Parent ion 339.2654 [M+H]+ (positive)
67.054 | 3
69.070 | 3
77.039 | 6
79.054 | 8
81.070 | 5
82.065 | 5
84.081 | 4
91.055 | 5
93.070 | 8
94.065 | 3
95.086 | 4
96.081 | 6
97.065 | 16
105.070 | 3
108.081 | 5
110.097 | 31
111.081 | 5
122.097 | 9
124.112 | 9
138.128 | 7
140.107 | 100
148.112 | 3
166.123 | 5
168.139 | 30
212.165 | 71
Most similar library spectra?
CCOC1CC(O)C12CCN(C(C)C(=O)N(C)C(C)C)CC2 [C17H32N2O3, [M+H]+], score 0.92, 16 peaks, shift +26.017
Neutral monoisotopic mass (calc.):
338.2569
Which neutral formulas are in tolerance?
C19H34N2O3 (+3.5 ppm), C13H35N6O2P (+6.5 ppm), C19H37ClF2 (+8.7 ppm), C16H36ClFN4 (-9.3 ppm); 13 CHNOPSFCl formulas within 10 ppm
Formula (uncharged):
C19H34N2O3
Canonical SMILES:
CCOC1CC(O)C12CCN(C(C)C(=O)N1CCCCCC1)CC2
Library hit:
1-(azepan-1-yl)-2-{1-ethoxy-3-hydroxy-7-azaspiro[3.5]nonan-7-yl}propan-1-one
Instrument:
Bruker timsTOF Pro 2
Which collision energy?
60 eV
CCS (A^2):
186.8
